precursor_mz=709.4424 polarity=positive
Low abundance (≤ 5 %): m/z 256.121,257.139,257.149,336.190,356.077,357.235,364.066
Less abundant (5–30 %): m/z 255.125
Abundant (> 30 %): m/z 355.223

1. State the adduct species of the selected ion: [2M+H]+
2. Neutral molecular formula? C19H26N6O
3. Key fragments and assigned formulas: 355.223 C19H27N6O+; 255.125 C14H15N4O+
4. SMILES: CN1CCN(Cc2ccc(C(=O)Nc3nnc(C4CC4)n3C)cc2)CC1
5. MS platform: Bruker timsTOF Pro 2
6. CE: 40 eV
7. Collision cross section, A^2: 260.5
